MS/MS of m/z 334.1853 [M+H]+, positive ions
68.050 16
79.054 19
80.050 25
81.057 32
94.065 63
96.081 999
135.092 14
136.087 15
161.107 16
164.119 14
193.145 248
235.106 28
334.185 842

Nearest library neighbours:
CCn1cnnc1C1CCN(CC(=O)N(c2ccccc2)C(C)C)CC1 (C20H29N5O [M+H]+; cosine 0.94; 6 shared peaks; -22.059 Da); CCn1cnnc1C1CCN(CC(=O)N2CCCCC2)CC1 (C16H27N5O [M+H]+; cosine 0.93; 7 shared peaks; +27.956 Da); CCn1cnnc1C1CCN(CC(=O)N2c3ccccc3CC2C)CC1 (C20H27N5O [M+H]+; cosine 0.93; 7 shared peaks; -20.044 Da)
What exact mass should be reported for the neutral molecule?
333.1776
Which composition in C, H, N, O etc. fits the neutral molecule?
C14H22F3N5O
Structure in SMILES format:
C(=O)(CN1CCC(c2nncn2CC)CC1)N(C)CC(F)(F)F
MS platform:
Bruker timsTOF Pro 2
Collision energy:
20/40/60 eV combined
Collision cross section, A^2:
173.2
